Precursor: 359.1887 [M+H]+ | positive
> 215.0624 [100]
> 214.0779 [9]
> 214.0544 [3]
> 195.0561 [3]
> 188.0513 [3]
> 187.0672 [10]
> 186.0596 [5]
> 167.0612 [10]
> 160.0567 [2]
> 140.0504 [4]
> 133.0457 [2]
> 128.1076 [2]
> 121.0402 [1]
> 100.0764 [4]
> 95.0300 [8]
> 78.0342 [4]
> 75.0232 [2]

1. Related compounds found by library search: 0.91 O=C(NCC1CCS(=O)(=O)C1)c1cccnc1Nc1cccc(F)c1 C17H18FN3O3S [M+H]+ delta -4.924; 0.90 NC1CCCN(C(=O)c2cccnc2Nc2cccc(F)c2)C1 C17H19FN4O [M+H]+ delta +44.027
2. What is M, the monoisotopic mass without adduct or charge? 358.1805
3. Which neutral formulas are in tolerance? C19H23FN4O2 (+2.6 ppm), C22H30S2 (+7.1 ppm), C16H24F6N2 (-8.2 ppm), C17H31N2O2PS (-8.3 ppm), C24H23FN2 (-8.7 ppm); 59 CHNOPSFCl formulas within 10 ppm
4. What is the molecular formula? C19H23FN4O2
5. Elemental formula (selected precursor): C19H24FN4O2+
6. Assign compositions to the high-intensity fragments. 215.0624 C12H8FN2O+, 214.0779 C12H9FN3+, 214.0544 C12H7FN2O+, 187.0672 C11H8FN2+, 186.0596 C11H7FN2+, 100.0764 C5H10NO+, 95.0300 C6H4F+, 78.0342 C5H4N+
7. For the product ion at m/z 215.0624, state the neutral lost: C7H16N2O
8. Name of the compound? 2-[(3-fluorophenyl)amino]-N-[3-(morpholin-4-yl)propyl]pyridine-3-carboxamide
9. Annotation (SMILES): O=C(NCCCN1CCOCC1)c1cccnc1Nc1cccc(F)c1
10. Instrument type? Bruker timsTOF Pro 2
11. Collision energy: 60 eV
12. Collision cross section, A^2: 177.5
